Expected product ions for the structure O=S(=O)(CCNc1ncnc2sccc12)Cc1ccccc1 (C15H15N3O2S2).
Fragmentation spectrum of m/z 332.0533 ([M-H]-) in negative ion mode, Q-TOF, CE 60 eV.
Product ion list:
**+++ 30-100%** 63.964 [O2S-],150.013 [C6H4N3S-]
**++ 5-30%** 77.978 [CH2O2S-],116.026,121.993,123.002
**+ 0-5%** 89.015,91.056 [C7H7-],147.997 [C6H2N3S-],154.012
Ion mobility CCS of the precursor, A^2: 172.1
